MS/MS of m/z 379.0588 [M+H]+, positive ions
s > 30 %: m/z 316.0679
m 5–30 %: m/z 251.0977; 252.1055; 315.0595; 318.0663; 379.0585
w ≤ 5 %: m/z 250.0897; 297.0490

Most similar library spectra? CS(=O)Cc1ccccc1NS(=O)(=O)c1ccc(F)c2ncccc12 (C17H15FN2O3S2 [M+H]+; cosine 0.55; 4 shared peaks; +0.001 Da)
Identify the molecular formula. C17H15FN2O3S2
What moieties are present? aniline nitrogen; sulfonamide; benzene ring; pyridine; aryl fluoride
Structural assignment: c1cc(S(=O)(=O)Nc2cccc(CS(C)=O)c2)c2cccnc2c1F
Instrument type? Bruker timsTOF Pro 2
Which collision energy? 20 eV
Collision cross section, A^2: 171.4
